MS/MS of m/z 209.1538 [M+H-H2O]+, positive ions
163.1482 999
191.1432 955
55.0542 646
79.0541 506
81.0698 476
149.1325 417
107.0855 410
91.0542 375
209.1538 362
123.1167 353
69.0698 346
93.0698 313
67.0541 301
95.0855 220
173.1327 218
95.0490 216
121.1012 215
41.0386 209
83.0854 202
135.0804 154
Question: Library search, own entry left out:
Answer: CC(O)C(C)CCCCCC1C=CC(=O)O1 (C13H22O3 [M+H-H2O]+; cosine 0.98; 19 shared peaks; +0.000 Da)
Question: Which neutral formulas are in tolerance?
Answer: C13H22O3 (+0.9 ppm)
Question: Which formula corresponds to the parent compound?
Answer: C13H22O3
Question: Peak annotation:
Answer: 191.1432 C13H19O+; 163.1482 C12H19+; 149.1325 C11H17+; 107.0855 C8H11+; 91.0542 C7H7+; 81.0698 C6H9+; 79.0541 C6H7+; 55.0542 C4H7+
Question: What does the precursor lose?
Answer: H2O (water) to 191.1432; CH2O2 (formic acid (or H2O + CO)) to 163.1482
Question: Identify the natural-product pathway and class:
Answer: Polyketides / Miscellaneous polyketides / Miscellaneous polyketides
Question: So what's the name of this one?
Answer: (2S)-2-(6-hydroxy-6-methyloctyl)-2H-furan-5-one
Question: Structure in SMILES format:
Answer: CCC(C)(O)CCCCCC1C=CC(=O)O1
Question: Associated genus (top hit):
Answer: Streptomyces
Question: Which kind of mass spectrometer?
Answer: Orbitrap ID-X, MSn scans merged into one pseudo-MS2
Question: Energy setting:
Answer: stepped or merged NCE 15/20/40/60
